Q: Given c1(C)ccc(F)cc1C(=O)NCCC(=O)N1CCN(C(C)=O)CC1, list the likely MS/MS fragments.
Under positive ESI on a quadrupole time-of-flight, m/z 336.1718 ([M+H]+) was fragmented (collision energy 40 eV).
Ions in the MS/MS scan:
over 30% | 137.0401 [C8H6FO+]
5 to 30% | 109.0452 [C7H6F+], 87.0918 [C4H11N2+], 183.1129 [C9H15N2O2+]
up to 5% | 137.1082, 129.1026 [C6H13N2O+], 112.0759 [C6H10NO+], 141.1025 [C7H13N2O+], 113.0712 [C5H9N2O+]
Collision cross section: 180.7
